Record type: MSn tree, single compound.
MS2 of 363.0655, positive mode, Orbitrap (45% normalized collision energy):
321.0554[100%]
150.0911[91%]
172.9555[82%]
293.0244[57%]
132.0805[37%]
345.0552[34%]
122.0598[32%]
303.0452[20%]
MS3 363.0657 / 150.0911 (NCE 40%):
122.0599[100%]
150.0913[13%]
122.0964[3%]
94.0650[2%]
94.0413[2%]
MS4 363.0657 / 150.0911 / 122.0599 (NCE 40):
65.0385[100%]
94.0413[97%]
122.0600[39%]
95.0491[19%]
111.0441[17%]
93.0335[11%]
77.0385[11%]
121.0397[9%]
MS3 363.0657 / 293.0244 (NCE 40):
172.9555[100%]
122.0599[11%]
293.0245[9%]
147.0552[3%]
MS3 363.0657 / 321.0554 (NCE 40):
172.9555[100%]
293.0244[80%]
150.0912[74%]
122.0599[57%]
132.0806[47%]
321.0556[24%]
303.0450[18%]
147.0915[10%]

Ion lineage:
C18H17Cl2N2O2+, minus C4H6O gives C14H11Cl2N2O+
C18H17Cl2N2O2+, minus C2H2O gives C16H15Cl2N2O+
Adduct: [M+H]+
Formula: C18H16Cl2N2O2
Smiles: CC(=O)N1CCCc2ccc(NC(=O)c3ccc(Cl)cc3Cl)cc21
